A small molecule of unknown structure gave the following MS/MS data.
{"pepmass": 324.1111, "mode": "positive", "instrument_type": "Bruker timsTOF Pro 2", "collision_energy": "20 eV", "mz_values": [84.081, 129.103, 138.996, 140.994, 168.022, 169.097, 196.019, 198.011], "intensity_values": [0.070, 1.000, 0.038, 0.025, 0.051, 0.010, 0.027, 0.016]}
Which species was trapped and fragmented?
[M+H]+
Predicted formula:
C15H18ClN3O3
Structure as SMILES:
O=C(CNC(=O)c1ccccc1Cl)NC1CCCCNC1=O
